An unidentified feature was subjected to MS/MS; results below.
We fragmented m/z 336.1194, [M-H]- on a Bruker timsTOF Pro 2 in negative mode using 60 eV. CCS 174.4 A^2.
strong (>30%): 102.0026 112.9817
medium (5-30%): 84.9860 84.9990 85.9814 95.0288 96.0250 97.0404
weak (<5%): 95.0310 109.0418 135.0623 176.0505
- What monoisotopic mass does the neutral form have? 337.1260
- Elemental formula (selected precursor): C16H19FN3O2S-
- What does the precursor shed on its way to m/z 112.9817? C13H18FNO
- Composition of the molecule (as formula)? C16H20FN3O2S
- Structure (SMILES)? Cc1noc(CSCC(=O)NC(c2ccc(F)cc2)C(C)C)n1
